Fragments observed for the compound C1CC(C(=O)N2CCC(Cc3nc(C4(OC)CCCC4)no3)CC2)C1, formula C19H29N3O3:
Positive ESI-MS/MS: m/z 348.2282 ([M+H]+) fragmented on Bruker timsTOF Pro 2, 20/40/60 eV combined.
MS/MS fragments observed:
# m/z Int.
316.203 1000
234.161 369
126.093 192
82.066 174
348.229 34
83.050 32
109.077 28
99.081 27
